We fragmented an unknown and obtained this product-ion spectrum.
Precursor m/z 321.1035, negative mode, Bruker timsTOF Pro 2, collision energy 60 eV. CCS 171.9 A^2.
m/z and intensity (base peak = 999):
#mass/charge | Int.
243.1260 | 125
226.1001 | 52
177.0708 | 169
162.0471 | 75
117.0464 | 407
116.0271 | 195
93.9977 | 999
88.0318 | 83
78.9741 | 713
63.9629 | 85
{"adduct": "[M-H]-", "formula": "C14H18N4O3S", "groups": "amide, sulfonamide, benzene ring, piperidine, pyrazole", "smiles": "CS(=O)(=O)NC1CCCN(C(=O)c2n[nH]c3ccccc23)C1"}
